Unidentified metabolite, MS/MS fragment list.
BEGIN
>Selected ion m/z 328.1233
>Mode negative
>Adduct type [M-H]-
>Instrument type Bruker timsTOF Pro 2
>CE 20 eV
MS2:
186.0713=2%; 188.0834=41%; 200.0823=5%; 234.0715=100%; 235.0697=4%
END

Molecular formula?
C16H19N5OS
Suggested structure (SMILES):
c12ccccc1n(CC(=O)NCc1nc[nH]c1C)c(CSC)n2
